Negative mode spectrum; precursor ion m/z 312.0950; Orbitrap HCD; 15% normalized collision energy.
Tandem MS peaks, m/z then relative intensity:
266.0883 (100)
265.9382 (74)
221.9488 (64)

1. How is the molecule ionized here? [M+HCOO]-
2. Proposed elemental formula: C10H13N5O4
